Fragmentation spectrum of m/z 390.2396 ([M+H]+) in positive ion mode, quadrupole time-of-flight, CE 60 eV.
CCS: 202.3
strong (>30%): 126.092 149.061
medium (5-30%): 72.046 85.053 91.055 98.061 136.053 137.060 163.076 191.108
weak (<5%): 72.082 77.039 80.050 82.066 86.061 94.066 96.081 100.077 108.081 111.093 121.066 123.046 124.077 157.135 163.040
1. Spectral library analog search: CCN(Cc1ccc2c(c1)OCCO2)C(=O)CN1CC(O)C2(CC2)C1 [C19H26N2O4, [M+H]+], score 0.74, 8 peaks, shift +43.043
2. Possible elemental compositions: C13H33ClFN7O3 (+1.5 ppm), C21H31N3O4 (+2.2 ppm), C15H33F2N3O6 (-3.6 ppm), C19H28FN7O (-4.1 ppm), C24H33ClFN (+9.7 ppm); 41 CHNOPSFCl formulas within 10 ppm
3. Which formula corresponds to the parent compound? C21H31N3O4
4. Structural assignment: CN(C(=O)NCC(C)(C)c1ccc2c(c1)OCCO2)C1CCN2CCOC1C2
5. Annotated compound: 1-[2-(2,3-dihydro-1,4-benzodioxin-6-yl)-2-methylpropyl]-3-methyl-3-{4-oxa-1-azabicyclo[3.3.1]nonan-6-yl}urea
